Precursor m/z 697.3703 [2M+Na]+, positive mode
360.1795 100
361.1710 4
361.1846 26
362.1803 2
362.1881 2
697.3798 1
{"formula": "C19H23N5O", "precursor_ion": "C38H46N10NaO2+", "instrument": "Bruker timsTOF Pro 2", "collision_energy": "20/40/60 eV combined", "ccs": "252.8"}
